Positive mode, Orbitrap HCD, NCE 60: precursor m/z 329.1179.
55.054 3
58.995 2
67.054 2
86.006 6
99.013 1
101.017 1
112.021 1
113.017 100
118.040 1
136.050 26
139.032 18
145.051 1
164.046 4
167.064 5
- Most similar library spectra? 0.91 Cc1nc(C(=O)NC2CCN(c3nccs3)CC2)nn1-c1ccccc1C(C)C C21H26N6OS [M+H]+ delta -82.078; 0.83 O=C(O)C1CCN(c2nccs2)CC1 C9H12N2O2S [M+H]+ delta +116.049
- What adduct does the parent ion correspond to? [M+H]+
- Deduce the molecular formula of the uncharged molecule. C15H16N6OS
- Composition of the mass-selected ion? C15H17N6OS+
- Identify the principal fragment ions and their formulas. 139.032 C6H7N2S+, 113.017 C4H5N2S+, 86.006 C3H4NS+
- Structural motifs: amide, pyridine, piperidine, imidazole, thiazole
- Structure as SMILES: O=C(NC1CCN(c2nccs2)CC1)c1ccc2[nH]cnc2n1
